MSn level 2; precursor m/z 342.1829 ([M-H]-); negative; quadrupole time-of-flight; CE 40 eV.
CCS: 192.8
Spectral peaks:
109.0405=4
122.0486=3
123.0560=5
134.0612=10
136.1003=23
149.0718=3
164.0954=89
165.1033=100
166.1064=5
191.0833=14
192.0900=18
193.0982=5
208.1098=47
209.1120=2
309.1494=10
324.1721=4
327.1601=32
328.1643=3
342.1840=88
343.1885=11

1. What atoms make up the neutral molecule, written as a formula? C19H25N3O3
2. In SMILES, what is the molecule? COc1cc(CNC(=O)c2c(C)nc(C(C)(C)C)[nH]c2=O)ccc1C
